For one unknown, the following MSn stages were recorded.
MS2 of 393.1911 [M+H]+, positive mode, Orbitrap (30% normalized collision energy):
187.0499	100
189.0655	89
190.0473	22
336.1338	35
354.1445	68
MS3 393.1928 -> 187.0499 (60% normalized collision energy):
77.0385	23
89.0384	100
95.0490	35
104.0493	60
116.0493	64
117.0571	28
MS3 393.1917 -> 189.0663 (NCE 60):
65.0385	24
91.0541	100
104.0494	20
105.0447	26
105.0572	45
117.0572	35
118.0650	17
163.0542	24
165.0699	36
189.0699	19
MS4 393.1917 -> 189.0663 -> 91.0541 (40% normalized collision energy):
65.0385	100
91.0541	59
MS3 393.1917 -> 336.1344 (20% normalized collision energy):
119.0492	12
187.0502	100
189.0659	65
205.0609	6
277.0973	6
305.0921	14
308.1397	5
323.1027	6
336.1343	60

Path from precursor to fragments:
C22H25N4O3+ -(C12H18N2O)-> C10H7N2O2+
C22H25N4O3+ -(C12H16N2O)-> C10H9N2O2+ -(C3H2N2O2)-> C7H7+
C22H25N4O3+ -(C3H7N)-> C19H18N3O3+
Formula: C22H24N4O3
Smiles: CN(Cc1ccc(C(=O)NC2CC2)cc1)C(=O)c1cccc(N2CCNC2=O)c1
